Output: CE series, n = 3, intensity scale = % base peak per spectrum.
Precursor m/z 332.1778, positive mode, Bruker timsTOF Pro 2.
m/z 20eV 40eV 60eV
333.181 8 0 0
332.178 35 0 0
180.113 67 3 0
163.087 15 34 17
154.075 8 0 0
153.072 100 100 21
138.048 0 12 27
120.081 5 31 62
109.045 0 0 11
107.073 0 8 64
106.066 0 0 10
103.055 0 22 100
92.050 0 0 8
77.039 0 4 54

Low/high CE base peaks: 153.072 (C9H10FO+) / 103.055 (C8H7+).
Adduct:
[M+H]+
Write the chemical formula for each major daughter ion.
180.113 C9H14N3O+, 163.087 C9H11N2O+, 153.072 C9H10FO+, 120.081 C8H10N+, 109.045 C7H6F+, 107.073 C7H9N+, 106.066 C7H8N+, 103.055 C8H7+
Formula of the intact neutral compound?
C18H22FN3O2
Suggested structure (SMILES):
COc1cccc(F)c1C(C)NC(=O)NCCc1ccc(C)nc1
